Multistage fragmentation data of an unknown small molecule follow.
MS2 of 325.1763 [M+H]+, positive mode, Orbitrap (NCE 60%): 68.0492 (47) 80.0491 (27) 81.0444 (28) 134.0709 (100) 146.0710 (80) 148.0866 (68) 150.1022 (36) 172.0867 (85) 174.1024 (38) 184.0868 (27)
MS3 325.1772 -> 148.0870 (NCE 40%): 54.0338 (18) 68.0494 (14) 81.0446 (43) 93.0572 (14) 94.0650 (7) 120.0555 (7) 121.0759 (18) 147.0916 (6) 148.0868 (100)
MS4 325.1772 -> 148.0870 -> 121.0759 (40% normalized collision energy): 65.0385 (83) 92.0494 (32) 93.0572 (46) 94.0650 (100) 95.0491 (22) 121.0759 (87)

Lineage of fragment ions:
C17H21N6O+ -(C9H11N3O)-> C8H10N3+ -(CHN)-> C7H9N2+
{"formula": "C17H20N6O", "smiles": "Cc1cc(NCC2CCC(c3nc(C4CC4)n[nH]3)O2)c(C#N)cn1"}
